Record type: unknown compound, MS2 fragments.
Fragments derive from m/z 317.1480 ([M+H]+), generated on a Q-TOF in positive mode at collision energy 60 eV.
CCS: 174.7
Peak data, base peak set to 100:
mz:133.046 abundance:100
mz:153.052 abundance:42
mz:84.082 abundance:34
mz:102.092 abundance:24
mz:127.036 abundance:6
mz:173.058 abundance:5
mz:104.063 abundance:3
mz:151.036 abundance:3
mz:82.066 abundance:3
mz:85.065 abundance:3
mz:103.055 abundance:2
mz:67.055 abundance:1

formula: C15H19F3N2O2
smiles: CC(NC(=O)N1CCCC1CO)c1ccc(C(F)(F)F)cc1
